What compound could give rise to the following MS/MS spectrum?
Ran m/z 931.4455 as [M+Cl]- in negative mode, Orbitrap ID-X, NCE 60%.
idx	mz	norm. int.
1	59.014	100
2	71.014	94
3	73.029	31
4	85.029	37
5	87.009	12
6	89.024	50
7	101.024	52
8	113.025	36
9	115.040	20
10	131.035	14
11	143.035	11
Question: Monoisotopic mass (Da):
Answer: 896.4770
Question: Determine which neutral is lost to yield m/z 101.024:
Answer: C42H67ClO14
Question: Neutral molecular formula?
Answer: C46H72O17
Question: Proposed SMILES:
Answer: CC(=O)OC1CC2=CCC3C4CC5OC6(CCC(C)CO6)C(C)C5C4(C)CCC3C2(C)C(OC2OC(C)C(O)C(OC3OCC(O)C(O)C3O)C2OC2OC(C)C(O)C(O)C2O)C1
Question: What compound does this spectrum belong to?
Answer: ophiopojaponin C
